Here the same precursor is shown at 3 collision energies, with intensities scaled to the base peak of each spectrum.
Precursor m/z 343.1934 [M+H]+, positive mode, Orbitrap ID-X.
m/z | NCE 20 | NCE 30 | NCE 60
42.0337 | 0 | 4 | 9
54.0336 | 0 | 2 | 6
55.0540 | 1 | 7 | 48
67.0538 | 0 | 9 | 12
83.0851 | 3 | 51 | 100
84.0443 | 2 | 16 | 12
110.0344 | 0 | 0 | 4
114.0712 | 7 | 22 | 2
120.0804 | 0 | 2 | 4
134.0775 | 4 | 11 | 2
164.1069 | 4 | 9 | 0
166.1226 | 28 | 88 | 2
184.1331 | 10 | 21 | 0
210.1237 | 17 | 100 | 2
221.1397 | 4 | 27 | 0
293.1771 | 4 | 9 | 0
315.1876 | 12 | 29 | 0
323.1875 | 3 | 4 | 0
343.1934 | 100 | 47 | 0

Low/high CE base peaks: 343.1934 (C16H25F2N4O2+) / 83.0851 (C6H11+).
- Assigned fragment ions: 221.1397 C11H17N4O+, 134.0775 C6H10F2N+, 114.0712 C6H9FN+, 84.0443 C4H6NO+, 83.0851 C6H11+, 67.0538 C5H7+, 55.0540 C4H7+
- What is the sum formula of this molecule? C16H24F2N4O2
- Which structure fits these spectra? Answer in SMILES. Cc1c(C(=O)N2CCC(F)(F)C(CO)C2)nnn1CC1CCCC1
